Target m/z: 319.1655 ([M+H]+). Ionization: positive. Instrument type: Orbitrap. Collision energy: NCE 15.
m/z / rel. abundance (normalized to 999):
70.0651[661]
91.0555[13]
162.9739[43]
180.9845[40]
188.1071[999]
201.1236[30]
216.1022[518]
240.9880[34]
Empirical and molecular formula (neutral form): C17H22N2O4
Identity: Noopept
2D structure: CCOC(=O)CNC(=O)C1CCCN1C(=O)Cc1ccccc1
